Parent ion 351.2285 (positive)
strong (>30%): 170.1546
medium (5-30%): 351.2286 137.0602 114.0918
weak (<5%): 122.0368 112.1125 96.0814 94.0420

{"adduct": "[M+H]+", "formula": "C19H30N2O4", "fragments": "170.1546 C10H20NO+; 137.0602 C8H9O2+; 114.0918 C6H12NO+", "name": "2-(2,6-dimethylmorpholin-4-yl)-N-[(3-hydroxy-4-methoxyphenyl)methyl]-3-methylbutanamide", "smiles": "COc1ccc(CNC(=O)C(C(C)C)N2CC(C)OC(C)C2)cc1O", "instrument": "Bruker timsTOF Pro 2", "collision_energy": "stepped 20/40/60 eV", "ccs": "190.8"}
